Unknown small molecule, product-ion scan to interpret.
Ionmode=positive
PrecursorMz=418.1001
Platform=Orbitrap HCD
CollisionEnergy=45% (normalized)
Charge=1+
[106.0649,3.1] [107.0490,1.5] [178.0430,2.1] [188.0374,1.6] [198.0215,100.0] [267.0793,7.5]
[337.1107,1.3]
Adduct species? [M+H]+
Molecular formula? C18H19N5O3S2
Deduced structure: Cc1ccc(S(N)(=O)=O)cc1C(=O)N1CCN(c2ncnc3sccc23)CC1
